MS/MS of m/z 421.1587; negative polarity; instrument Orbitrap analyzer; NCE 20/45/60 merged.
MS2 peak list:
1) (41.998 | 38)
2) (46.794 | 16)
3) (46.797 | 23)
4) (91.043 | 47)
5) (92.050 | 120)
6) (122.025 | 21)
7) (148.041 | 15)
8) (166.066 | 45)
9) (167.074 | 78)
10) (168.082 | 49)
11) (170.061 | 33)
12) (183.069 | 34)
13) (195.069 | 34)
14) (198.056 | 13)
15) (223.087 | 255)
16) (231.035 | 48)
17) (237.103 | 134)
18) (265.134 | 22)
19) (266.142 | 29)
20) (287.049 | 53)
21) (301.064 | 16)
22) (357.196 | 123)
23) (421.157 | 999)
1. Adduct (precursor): [M-H]-
2. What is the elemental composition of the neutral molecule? C24H26N2O3S
3. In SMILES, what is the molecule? CCCCN(Cc1ccccc1)C(=O)c1ccc(S(=O)(=O)Nc2ccccc2)cc1
